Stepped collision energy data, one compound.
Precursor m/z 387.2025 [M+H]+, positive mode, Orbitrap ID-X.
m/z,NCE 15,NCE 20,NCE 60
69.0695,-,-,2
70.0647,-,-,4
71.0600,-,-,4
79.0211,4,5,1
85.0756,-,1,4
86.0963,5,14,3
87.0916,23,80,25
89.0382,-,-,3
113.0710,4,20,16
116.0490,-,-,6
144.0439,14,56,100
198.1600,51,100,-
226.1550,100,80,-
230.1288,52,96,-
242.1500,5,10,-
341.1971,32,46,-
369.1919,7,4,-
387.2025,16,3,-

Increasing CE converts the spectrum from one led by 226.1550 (C11H20N3O2+) to one led by 144.0439 (C9H6NO+).
Question: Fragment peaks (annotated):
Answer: 341.1971 C19H25N4O2+; 242.1500 C11H20N3O3+; 230.1288 C13H16N3O+; 226.1550 C11H20N3O2+; 198.1600 C10H20N3O+; 144.0439 C9H6NO+; 113.0710 C5H9N2O+; 87.0916 C4H11N2+
Question: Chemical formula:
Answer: C20H26N4O4
Question: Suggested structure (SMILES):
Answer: CCC(C)C(NC(=O)N1CCN(C(=O)c2cc3ccccc3[nH]2)CC1)C(=O)O
